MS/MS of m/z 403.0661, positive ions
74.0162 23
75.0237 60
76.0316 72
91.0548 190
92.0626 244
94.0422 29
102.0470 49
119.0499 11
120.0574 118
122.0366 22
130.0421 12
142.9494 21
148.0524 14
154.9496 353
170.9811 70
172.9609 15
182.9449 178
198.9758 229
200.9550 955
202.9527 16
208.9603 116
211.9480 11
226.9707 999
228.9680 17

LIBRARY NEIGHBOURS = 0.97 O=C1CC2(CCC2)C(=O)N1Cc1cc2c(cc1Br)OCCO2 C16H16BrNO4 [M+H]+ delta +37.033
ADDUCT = [M+H]+
NEUTRAL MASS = 402.0579
FORMULA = C19H19BrN2O3
SMILES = CN1C(=O)CCN(Cc2cc3c(cc2Br)OCCO3)c2ccccc21
NAME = 5-[(7-bromo-2,3-dihydro-1,4-benzodioxin-6-yl)methyl]-1-methyl-2,3,4,5-tetrahydro-1H-1,5-benzodiazepin-2-one
INSTRUMENT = Bruker timsTOF Pro 2
COLLISION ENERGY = 60 eV
CCS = 180.1
